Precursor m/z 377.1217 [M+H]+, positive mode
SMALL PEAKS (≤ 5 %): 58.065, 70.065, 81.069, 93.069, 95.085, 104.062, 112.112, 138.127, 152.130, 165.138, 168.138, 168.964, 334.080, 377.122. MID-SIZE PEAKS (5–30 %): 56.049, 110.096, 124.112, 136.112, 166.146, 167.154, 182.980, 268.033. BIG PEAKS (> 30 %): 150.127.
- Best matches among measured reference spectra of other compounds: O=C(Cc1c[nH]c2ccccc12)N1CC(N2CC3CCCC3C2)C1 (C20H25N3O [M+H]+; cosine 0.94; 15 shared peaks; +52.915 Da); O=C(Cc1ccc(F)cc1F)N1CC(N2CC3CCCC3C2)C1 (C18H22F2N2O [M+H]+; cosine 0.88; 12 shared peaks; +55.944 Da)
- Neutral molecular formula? C19H25BrN2O
- Label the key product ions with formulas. 182.980 C8H8Br+, 150.127 C10H16N+, 124.112 C8H14N+
- Connectivity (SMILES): O=C(CCc1ccccc1Br)N1CC(N2CC3CCCC3C2)C1
- MS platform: Orbitrap ID-X
- Energy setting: 45% (normalized)
